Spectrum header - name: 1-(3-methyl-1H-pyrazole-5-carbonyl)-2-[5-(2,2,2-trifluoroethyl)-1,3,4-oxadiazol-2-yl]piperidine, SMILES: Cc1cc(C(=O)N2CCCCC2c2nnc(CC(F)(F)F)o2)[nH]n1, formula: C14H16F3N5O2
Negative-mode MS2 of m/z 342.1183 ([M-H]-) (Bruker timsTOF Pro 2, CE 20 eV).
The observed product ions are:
189.0406:33[C8H5N4O2-] 194.0622:10 322.1124:100[C14H14F2N5O2-]
